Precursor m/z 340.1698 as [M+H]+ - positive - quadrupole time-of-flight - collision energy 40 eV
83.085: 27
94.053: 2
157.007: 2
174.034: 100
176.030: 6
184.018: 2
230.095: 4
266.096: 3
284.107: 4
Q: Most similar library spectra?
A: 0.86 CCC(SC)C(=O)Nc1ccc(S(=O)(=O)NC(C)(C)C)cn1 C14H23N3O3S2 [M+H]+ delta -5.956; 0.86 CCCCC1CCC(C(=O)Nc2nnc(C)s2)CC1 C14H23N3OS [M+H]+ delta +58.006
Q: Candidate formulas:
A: C16H25N3O3S (+2.5 ppm), C11H26ClN7OS (+5.1 ppm), C16H22FN3O4 (+9.1 ppm); 41 CHNOPSFCl formulas within 10 ppm
Q: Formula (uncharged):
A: C16H25N3O3S
Q: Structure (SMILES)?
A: O=S(=O)(NC(C)(C)C)c1ccc(NC(=O)C2CCCCC2)nc1
